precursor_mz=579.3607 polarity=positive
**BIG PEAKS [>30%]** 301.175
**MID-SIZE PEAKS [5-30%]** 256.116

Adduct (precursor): [2M+Na]+. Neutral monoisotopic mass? 278.1855. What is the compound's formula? C13H22N6O. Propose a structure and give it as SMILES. Cc1nnc(N2CCCC(NC(=O)N(C)C)C2)nc1C. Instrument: Bruker timsTOF Pro 2. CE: 20/40/60 eV combined. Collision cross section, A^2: 236.4.
